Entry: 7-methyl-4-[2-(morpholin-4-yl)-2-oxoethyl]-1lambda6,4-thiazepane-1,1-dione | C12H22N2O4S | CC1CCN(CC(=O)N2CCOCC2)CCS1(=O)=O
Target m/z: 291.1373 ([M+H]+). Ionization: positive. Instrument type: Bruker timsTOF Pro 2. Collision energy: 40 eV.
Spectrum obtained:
#m/z|relative abundance|annotation
176.074|999|C7H14NO2S+
121.033|136|C4H9O2S+
96.081|52|C6H10N+
132.049|45|C5H10NOS+
110.097|29|C7H12N+
